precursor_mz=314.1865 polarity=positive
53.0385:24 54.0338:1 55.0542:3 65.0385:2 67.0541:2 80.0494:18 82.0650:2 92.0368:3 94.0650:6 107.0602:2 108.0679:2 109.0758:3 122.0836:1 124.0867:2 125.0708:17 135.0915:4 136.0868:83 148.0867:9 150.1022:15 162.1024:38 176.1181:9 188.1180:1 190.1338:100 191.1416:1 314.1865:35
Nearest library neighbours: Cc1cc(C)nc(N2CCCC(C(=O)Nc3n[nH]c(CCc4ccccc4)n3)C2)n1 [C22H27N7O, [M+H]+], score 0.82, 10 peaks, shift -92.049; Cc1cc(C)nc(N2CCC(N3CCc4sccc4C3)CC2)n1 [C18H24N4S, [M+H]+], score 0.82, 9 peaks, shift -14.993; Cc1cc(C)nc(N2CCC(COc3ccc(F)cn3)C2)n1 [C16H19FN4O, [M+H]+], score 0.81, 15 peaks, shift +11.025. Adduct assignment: [M+H]+. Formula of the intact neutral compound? C18H23N3O2. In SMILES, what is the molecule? COc1ccc(OC2CCN(c3ncc(C)c(C)n3)CC2)cc1. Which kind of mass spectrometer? Orbitrap ID-X, MSn scans merged into one pseudo-MS2. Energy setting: merged NCE 20/30/40/60.
